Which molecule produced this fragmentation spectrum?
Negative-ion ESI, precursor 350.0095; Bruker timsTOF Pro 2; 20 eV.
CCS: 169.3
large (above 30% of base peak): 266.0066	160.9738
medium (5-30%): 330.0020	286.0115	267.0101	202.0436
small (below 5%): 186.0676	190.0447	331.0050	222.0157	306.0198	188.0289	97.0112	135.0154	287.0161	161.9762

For [M-H]- the neutral molecule weighs 350.0095 + 1.0073 = 351.0168.
Formula: C11H11F2N3O4S2, +2.5 ppm, RDBE 7 (one of 127 candidates at 10 ppm).
Annotated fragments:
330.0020 C11H9FN3O4S2-, loss of hydrogen fluoride (FH)
306.0198 C10H10F2N3O2S2-, loss of carbon dioxide (CO2)
286.0115 C10H9FN3O2S2-, loss of CHFO2
266.0066 C10H8N3O2S2-, loss of CH2F2O2
160.9738 C5H5O2S2-, loss of C6H5F2N3O2
Explained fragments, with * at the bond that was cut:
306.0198 *c1cc(S(=O)(=O)Nc2c(C(F)F)n[nH]c2C)c(C)s1
160.9738 *c1cc(S(*)(=O)=O)c(C)s1
Verdict: [nH]1nc(C(F)F)c(NS(=O)(=O)c2cc(C(=O)O)sc2C)c1C (formula C11H11F2N3O4S2).
